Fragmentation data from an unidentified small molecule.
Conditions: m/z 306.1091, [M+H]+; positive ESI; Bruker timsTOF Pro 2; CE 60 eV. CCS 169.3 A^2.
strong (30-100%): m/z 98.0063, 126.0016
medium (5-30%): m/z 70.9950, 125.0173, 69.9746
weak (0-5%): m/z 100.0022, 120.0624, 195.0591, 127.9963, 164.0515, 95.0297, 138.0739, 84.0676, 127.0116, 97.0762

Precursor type [M+H]+; M(neutral) = 306.1091 - 1.0073 = 305.1018 Da.
Formula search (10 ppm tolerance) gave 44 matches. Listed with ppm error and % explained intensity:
C12H17F2N3O2S +2.8 ppm, 100%
C12H20FN3OS2 -4.5 ppm, 95%
C15H16FN3OS +6.6 ppm, 96%
C11H19N3O5S -8.9 ppm, 96%
Unlike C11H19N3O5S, C12H17F2N3O2S can explain m/z 120.0624, namely as C5H8F2N+.
Best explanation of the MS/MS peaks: C12H17F2N3O2S (+2.8 ppm, RDBE 5).
Fragment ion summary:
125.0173 C5H5N2S+, loss of C7H13F2NO2
120.0624 C5H8F2N+, loss of C7H10N2O2S
98.0063 C4H4NS+, loss of C8H14F2N2O2
Interpreted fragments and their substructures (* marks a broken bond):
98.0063 *c1cc(C)sn1
Record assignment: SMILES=Cc1cc(C(=O)N2CCN(CC(F)(F)CO)CC2)ns1; formula=C12H17F2N3O2S
